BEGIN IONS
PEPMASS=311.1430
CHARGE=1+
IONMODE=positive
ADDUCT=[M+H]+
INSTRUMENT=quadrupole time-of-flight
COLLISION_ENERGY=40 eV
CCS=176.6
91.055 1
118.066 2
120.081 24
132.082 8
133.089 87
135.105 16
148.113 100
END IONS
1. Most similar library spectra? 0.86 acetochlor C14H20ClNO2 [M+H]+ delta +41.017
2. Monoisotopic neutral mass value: 310.1351
3. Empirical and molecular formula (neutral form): C15H22N2O3S
4. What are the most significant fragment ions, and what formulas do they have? 148.113 C10H14N+, 135.105 C9H13N+, 133.089 C9H11N+, 132.082 C9H10N+, 120.081 C8H10N+
5. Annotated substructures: amide, sulfone, aniline nitrogen, benzene ring
6. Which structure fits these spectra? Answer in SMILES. CCc1cccc(C)c1NCC(=O)NC1CCS(=O)(=O)C1
